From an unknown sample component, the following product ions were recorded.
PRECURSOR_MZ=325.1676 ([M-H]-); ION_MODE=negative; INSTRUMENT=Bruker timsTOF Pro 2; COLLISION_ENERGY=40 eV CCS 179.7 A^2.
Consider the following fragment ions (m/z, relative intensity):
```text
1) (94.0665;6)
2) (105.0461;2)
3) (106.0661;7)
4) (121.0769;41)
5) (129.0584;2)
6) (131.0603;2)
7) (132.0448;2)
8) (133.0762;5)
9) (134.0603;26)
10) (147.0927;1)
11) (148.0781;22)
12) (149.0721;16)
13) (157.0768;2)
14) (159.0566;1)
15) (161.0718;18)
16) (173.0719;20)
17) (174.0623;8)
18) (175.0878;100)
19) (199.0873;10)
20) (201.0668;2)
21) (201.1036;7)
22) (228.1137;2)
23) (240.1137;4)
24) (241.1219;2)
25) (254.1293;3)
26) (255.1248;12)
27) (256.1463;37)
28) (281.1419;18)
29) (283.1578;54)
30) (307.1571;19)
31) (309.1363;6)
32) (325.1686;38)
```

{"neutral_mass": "326.1743", "neutral_losses": "H2O (water) to 307.1571, C2H2O (ketene) to 283.1578", "formula": "C18H22N4O2", "rdbe": "10", "smiles": "CC(=O)Nc1cc(C(=O)N2CCC(c3cnn(C)c3)C2)ccc1C"}
